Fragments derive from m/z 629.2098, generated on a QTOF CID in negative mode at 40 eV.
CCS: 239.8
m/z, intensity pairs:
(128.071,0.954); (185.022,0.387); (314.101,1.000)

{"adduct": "[2M-H]-", "formula": "C15H16F3NO3", "fragments": "314.101 C15H15F3NO3-, 185.022 C9H4F3O-, 128.071 C6H10NO2-", "smiles": "O=C(O)C1CCCN(C(=O)Cc2ccc(C(F)(F)F)cc2)C1", "name": "1-{2-[4-(trifluoromethyl)phenyl]acetyl}piperidine-3-carboxylic acid"}
